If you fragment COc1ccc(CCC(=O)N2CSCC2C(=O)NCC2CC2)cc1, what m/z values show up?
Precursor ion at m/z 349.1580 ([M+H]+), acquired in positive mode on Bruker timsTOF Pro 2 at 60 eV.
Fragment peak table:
tall [over 30%] | 121.0655
medium [5 to 30%] | 77.0397 88.0227 91.0554
short [up to 5%] | 78.0473
Collision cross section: 178.7
